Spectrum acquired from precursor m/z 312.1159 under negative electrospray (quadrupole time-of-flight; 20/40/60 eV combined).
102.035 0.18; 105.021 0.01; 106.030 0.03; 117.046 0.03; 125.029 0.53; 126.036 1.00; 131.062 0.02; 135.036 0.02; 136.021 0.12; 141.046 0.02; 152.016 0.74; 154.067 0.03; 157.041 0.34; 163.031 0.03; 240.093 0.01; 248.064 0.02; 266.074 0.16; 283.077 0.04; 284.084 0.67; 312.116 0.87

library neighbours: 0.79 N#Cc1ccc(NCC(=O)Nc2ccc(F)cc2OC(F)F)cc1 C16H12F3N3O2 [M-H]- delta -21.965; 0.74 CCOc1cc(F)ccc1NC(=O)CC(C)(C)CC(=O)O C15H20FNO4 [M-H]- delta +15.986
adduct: [M-H]-
candidate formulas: C8H18F2N7O2P (+1.3 ppm), C17H16FN3O2 (+1.7 ppm), C12H19N5O3S (+7.4 ppm); 35 CHNOPSFCl formulas within 10 ppm
formula: C17H16FN3O2
neutral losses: C2H4 (ethylene) to 284.084
rdbe: 11
groups: amide; aniline nitrogen; nitrile; benzene ring; aryl fluoride
smiles: CCOc1cc(F)ccc1NC(=O)CNc1ccc(C#N)cc1
